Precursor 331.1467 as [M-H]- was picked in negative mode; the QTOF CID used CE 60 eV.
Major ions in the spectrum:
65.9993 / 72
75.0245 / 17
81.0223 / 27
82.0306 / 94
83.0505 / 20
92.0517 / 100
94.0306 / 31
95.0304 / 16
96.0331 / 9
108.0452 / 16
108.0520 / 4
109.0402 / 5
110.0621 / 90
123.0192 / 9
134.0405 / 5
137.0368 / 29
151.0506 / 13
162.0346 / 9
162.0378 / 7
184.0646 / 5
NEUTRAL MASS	332.1536
PRECURSOR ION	C18H20FN2O3-
FRAGMENTS	108.0452 C6H6NO-, 95.0304 C6H4F-, 83.0505 C5H7O-, 81.0223 C4H3NO-, 75.0245 C6H3-
FORMULA	C18H21FN2O3
SMILES	C1CC(NC(=O)c2c(CC)noc2C)(c2cccc(F)c2)CCO1
